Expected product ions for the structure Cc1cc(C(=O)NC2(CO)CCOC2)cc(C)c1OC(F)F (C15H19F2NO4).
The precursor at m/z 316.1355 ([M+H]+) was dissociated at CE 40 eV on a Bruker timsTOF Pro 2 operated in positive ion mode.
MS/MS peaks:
103.055 : 2
105.071 : 2
123.061 : 12
149.060 : 51
171.062 : 2
198.073 : 5
199.057 : 100
